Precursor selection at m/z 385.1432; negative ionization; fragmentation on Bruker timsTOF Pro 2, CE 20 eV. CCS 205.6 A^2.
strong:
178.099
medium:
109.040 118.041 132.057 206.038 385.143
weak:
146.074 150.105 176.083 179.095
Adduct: [M-H]-
Formula: C20H23ClN4O2
Groups: aniline nitrogen, urea, benzene ring, pyridine, morpholine, aryl chloride
Smiles: c1ccnc(N2CCOCC2)c1NC(=O)NC(c1ccc(Cl)cc1)C1CC1
